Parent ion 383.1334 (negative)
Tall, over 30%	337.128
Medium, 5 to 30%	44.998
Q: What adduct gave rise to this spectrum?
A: [M+HCOO]-
Q: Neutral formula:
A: C16H17F3N4O
Q: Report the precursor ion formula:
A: C17H18F3N4O3-
Q: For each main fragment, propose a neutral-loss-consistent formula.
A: 337.128 C16H16F3N4O-
Q: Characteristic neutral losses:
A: CH2O2 (formic acid from the adduct) to 337.128
Q: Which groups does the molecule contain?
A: amide, benzene ring, trifluoromethyl
Q: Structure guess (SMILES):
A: Cc1cccc(C(=O)NCc2nnc3n2CCC(C(F)(F)F)C3)c1
Q: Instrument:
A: Orbitrap ID-X
Q: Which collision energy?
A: NCE 20
